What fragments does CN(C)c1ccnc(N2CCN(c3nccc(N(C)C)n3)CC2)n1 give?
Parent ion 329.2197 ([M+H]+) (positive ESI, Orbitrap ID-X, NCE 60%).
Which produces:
* 165.113: 100.0 C8H13N4+
* 191.129: 12.6 C10H15N4+
* 140.082: 6.4
* 95.060: 2.5
* 97.076: 2.1
